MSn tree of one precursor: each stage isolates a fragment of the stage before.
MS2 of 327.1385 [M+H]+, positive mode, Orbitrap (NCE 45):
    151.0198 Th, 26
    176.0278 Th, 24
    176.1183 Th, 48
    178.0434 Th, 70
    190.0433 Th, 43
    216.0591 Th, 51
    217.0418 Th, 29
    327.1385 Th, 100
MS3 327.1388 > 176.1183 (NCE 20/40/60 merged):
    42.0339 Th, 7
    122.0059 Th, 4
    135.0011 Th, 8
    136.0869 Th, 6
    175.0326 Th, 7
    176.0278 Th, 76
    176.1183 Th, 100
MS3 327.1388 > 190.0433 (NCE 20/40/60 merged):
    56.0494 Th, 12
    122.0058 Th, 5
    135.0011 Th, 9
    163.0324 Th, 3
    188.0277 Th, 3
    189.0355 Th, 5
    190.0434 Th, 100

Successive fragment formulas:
C16H19N6S+ -(C6H5N3S)-> C10H14N3+
C16H19N6S+ -(C7H11N3)-> C9H8N3S+
formula	C16H18N6S
smiles	c1nc(N2CCC(c3nncn3C3CC3)CC2)c2ccsc2n1
